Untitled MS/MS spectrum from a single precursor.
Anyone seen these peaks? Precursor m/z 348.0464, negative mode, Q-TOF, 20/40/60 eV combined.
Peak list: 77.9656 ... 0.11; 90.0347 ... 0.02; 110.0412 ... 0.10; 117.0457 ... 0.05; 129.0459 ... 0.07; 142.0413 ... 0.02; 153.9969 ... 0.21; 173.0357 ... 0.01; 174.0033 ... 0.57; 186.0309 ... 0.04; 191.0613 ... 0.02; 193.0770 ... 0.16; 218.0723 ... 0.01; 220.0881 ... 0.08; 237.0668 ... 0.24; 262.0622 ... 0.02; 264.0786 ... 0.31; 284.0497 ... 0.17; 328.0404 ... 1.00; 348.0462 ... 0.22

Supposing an [M-H]- ion, M works out to 348.0464 + 1.0073 = 349.0537 Da.
Of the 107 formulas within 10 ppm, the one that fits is C15H12FN3O4S (+1.2 ppm, RDBE 11).
Diagnostic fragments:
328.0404 C15H10N3O4S-, loss of hydrogen fluoride (FH)
284.0497 C14H10N3O2S-, loss of CHFO2
174.0033 C6H5FNO2S-, loss of C9H6N2O2
153.9969 C6H4NO2S-, loss of C9H7FN2O2
77.9656 NO2S-, loss of C15H11FN2O2
Interpreted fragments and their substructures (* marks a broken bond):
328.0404 *c1ccccc1S(=O)(=O)NCc1nc2cc(C(=O)O)ccc2[nH]1
284.0497 *c1ccc2[nH]c(CNS(=O)(=O)c3ccccc3*)nc2c1
174.0033 *NS(=O)(=O)c1ccccc1F
153.9969 *NS(=O)(=O)c1ccccc1*
The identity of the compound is O=C(O)c1ccc2[nH]c(CNS(=O)(=O)c3ccccc3F)nc2c1, formula C15H12FN3O4S.
